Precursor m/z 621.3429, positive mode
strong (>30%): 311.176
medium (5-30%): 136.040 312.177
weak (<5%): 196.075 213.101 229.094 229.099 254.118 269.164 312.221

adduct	[2M+H]+
neutral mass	310.1681
formula	C19H22N2O2
fragments	311.176 C19H23N2O2+; 136.040 C7H6NO2+
smiles	Cn1ccc(C(=O)N2CCCC(C)(C)c3ccccc32)cc1=O
name	4-(5,5-dimethyl-2,3,4,5-tetrahydro-1H-1-benzazepine-1-carbonyl)-1-methyl-1,2-dihydropyridin-2-one
instrument	Bruker timsTOF Pro 2
collision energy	60 eV
ccs	242.9
